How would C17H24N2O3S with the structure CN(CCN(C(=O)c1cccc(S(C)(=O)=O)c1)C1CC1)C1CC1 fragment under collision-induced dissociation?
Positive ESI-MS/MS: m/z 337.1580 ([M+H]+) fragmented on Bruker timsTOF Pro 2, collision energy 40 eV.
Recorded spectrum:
- 118.0654, 6 [C8H8N+]
- 183.0119, 22 [C8H7O3S+]
- 187.0996, 13 [C12H13NO+]
- 188.1072, 15 [C12H14NO+]
- 196.0430, 6 [C9H10NO2S+]
- 226.0536, 19 [C10H12NO3S+]
- 266.0848, 100 [C13H16NO3S+]
- 268.0827, 9
CCS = 182.6
